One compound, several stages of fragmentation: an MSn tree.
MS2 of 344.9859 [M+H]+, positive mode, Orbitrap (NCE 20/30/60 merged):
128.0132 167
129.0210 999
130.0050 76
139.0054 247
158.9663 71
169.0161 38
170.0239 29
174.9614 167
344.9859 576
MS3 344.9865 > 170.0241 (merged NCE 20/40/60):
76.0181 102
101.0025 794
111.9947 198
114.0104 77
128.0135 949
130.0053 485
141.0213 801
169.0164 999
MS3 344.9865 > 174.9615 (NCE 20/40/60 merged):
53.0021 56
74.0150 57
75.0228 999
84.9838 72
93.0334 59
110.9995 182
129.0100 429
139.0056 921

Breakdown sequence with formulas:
C13H11Cl2N2O3S+ -(C7H7ClN2O)-> C6H4ClO2S+
1. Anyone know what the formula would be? C13H10Cl2N2O3S
2. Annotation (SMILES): O=C(CS(=O)(=O)c1ccc(Cl)cc1)Nc1ccc(Cl)cn1
